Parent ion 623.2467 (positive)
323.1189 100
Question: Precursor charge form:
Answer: [2M+Na]+
Question: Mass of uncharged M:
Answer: 300.1285
Question: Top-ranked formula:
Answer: C14H18F2N2O3
Question: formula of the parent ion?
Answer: C28H36F4N4NaO6+
Question: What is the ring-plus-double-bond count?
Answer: 6
Question: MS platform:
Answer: Bruker timsTOF Pro 2
Question: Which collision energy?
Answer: 20 eV
Question: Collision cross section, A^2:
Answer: 225.7
